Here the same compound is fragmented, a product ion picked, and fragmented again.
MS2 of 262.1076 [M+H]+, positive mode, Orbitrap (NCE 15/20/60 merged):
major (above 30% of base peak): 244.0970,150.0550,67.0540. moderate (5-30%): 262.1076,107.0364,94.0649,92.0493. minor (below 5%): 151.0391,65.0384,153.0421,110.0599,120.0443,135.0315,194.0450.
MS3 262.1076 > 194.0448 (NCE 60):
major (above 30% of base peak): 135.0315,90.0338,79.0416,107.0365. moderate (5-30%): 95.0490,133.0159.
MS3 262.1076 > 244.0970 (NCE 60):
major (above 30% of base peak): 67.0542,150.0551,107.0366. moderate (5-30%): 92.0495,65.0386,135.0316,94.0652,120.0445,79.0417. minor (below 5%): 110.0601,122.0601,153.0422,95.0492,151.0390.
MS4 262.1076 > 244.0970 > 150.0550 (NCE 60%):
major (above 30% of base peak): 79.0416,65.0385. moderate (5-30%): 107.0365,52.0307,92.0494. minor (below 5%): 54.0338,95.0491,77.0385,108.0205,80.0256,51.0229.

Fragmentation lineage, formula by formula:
C14H16NO4+ -(C5H8)-> C9H8NO4+
C14H16NO4+ -(H2O)-> C14H14NO3+ -(C6H6O)-> C8H8NO2+
1. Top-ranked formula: C14H15NO4
2. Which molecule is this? 4-(cyclopent-3-ene-1-amido)-2-methoxybenzoic acid
3. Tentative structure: COc1cc(NC(=O)C2CC=CC2)ccc1C(=O)O
